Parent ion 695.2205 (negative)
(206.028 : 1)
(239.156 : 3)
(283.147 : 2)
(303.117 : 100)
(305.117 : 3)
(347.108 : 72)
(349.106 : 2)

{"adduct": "[2M-H]-", "formula": "C17H20N2O4S", "smiles": "CCC1C(C(=O)O)CCN1S(=O)(=O)c1c(C)ccc2cccnc12", "name": "2-ethyl-1-[(7-methylquinolin-8-yl)sulfonyl]pyrrolidine-3-carboxylic acid", "instrument": "Bruker timsTOF Pro 2", "collision_energy": "40 eV", "ccs": "242.3"}
